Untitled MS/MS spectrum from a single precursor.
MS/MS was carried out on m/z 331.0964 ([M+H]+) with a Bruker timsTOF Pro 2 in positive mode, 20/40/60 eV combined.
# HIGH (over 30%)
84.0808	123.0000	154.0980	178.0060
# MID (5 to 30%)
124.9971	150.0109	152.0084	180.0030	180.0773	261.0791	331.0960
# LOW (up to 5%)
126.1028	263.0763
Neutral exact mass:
330.0884
Formula, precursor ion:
C16H16ClN4O2+
Write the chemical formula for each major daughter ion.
261.0791 C14H14ClN2O+; 178.0060 C9H5ClNO+; 154.0980 C7H12N3O+; 150.0109 C8H5ClN+; 84.0808 C5H10N+
For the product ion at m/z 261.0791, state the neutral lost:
C2H2N2O
What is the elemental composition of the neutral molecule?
C16H15ClN4O2
Unsaturation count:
11
What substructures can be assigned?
amide, benzene ring, indole, piperidine, aryl chloride
Which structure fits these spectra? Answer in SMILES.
O=C(c1cc2cc(Cl)ccc2[nH]1)N1CCCCC1c1ncon1
Common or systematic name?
5-chloro-2-[2-(1,2,4-oxadiazol-3-yl)piperidine-1-carbonyl]-1H-indole
